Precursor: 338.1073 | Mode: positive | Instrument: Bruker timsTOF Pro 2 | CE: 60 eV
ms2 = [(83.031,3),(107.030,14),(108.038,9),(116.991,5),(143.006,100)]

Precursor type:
[M+H]+
Which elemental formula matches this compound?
C16H17ClFN3O2
What's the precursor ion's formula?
C16H18ClFN3O2+
Top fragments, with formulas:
143.006 C7H5ClF+, 108.038 C7H5F+, 107.030 C7H4F+
In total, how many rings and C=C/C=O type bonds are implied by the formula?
9
Report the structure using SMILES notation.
Cc1cc(C(=O)N2CCN(Cc3c(F)cccc3Cl)CC2)on1
